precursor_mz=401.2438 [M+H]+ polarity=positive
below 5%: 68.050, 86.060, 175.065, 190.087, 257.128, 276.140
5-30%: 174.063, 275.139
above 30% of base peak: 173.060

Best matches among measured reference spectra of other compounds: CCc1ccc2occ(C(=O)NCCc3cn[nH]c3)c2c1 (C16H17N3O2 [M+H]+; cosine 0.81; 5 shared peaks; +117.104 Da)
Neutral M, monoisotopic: 400.2362
Deduce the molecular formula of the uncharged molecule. C23H32N2O4
Output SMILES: CCc1oc2ccccc2c1C(=O)NC1CN(C(=O)C(C)C(CC)CC)CC1O
What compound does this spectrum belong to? rac-2-ethyl-N-[(3R,4R)-1-(3-ethyl-2-methylpentanoyl)-4-hydroxypyrrolidin-3-yl]-1-benzofuran-3-carboxamide
Instrument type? Bruker timsTOF Pro 2
Energy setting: 40 eV
CCS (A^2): 202.7
